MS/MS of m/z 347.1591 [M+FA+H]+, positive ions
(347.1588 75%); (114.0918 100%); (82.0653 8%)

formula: C17H20N2O3
fragments: 114.0918 C6H12NO+; 82.0653 C5H8N+
groups: tertiary amine; benzene ring; pyrrolidine
smiles: Cc1cc(C2CCCN2CC2COc3ccccc3O2)on1
instrument: Bruker timsTOF Pro 2
collision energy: 20 eV
ccs: 176.8
